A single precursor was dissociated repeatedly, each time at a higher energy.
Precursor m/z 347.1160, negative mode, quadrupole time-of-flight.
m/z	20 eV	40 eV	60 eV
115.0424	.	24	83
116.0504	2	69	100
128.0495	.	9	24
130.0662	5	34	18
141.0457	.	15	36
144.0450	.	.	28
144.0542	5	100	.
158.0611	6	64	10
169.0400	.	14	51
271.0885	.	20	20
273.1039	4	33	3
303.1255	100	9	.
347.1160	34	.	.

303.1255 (C18H15N4O-) rules the low-energy spectrum, and 116.0504 (C8H6N-) rules the high-energy one.
{"adduct": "[M-H]-", "fragments": "303.1255 C18H15N4O-, 158.0611 C10H8NO-, 144.0450 C9H6NO-, 130.0662 C9H8N-, 128.0495 C9H6N-, 116.0504 C8H6N-, 115.0424 C8H5N-", "formula": "C19H16N4O3", "smiles": "O=C(O)C1Cc2ccccc2CN1C(=O)c1ccc(-n2ccnn2)cc1", "name": "2-[4-(1H-1,2,3-triazol-1-yl)benzoyl]-1,2,3,4-tetrahydroisoquinoline-3-carboxylic acid"}
